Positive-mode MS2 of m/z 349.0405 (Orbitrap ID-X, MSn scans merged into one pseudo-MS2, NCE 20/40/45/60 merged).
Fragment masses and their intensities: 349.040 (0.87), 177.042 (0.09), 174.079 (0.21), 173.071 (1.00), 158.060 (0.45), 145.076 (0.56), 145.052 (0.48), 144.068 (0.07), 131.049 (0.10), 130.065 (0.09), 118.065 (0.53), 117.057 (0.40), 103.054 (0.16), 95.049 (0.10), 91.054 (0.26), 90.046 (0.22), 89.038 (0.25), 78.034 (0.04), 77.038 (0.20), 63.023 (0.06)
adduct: [M+H]+
formula: C16H13ClN2O3S
smiles: O=S(=O)(NCc1ccc(-c2ccoc2)nc1)c1ccccc1Cl
